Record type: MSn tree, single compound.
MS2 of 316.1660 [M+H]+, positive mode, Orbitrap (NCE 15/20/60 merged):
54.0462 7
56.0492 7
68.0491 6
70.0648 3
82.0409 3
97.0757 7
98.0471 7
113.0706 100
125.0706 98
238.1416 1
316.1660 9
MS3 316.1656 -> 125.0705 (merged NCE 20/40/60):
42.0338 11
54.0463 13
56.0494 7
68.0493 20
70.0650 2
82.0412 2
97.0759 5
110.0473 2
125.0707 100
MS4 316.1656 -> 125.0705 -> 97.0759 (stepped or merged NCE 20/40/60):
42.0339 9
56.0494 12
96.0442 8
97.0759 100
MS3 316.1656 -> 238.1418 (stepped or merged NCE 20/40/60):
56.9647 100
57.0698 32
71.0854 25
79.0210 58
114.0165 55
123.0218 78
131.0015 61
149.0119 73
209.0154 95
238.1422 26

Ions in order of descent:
C17H22N3O3+ -(C11H13NO2)-> C6H9N2O+ -(CO)-> C5H9N2+
1. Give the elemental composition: C17H21N3O3
2. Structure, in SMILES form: COc1nn(C)cc1CNC(=O)C1(c2ccccc2)CC(O)C1
